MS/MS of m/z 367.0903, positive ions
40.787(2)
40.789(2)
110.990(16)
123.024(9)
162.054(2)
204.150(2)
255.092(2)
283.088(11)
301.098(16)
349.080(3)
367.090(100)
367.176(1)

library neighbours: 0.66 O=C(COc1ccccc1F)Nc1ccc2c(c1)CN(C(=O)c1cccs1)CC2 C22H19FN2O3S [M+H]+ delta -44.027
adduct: [M+H]+
formula: C20H15FN2O2S
fragments: 349.080 C20H14FN2OS+; 283.088 C16H12FN2O2+; 123.024 C7H4FO+; 110.990 C5H3OS+
rdbe: 14
smiles: O=C(Nc1ccc2c(c1)N(C(=O)c1cccs1)CC2)c1ccc(F)cc1
instrument: Orbitrap ID-X
collision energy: 20% (normalized)
